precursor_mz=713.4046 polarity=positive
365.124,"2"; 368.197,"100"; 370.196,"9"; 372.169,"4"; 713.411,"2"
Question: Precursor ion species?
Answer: [2M+Na]+
Question: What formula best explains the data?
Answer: C16H31N3O3S
Question: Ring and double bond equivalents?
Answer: 3
Question: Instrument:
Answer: Bruker timsTOF Pro 2
Question: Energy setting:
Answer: 20 eV
Question: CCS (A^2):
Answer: 261.2
